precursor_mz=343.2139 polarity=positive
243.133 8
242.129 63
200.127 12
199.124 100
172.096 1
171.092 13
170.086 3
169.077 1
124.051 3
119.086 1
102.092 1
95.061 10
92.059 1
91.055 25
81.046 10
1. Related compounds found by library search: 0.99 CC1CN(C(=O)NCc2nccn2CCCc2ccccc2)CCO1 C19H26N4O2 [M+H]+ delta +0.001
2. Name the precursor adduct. [M+H]+
3. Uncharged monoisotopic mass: 342.2056
4. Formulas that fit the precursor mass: C17H31N2O3P (-1.8 ppm), C19H26N4O2 (+3.1 ppm), C14H26F4N4O (+6.9 ppm); 32 CHNOPSFCl formulas within 10 ppm
5. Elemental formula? C19H26N4O2
6. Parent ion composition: C19H27N4O2+
7. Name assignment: 3-methyl-N-{[1-(3-phenylpropyl)-1H-imidazol-2-yl]methyl}morpholine-4-carboxamide
8. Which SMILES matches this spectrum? c1ccccc1CCCn1ccnc1CNC(=O)N1CCOCC1C
9. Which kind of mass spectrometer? Bruker timsTOF Pro 2
10. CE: 40 eV
11. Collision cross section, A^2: 183.0
